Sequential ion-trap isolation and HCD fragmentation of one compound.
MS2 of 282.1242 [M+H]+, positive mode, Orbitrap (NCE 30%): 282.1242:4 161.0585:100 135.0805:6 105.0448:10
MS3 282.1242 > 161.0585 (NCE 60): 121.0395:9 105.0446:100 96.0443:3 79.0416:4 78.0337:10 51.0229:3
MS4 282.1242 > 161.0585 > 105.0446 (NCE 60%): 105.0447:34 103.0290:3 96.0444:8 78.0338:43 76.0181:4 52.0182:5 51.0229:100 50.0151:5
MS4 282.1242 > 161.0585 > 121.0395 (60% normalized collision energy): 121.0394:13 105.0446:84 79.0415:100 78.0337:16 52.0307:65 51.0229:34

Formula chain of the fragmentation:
C16H16N3O2+ -(C8H9O)-> C8H7N3O+ -(C2H2N)-> C6H5N2O+
Q: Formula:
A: C16H15N3O2
Q: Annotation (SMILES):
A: Cc1cc(C)cc(OCc2nc(-c3cccnc3)no2)c1
